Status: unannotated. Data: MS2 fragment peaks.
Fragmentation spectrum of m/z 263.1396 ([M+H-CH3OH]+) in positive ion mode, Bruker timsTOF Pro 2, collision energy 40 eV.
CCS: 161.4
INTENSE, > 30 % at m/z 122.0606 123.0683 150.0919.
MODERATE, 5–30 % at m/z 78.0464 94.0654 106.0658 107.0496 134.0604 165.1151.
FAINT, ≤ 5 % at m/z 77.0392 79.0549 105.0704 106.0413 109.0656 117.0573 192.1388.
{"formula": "C15H22N2O4", "smiles": "CNC(=O)C1(COC)CCCN1C(=O)c1oc(C)cc1C"}
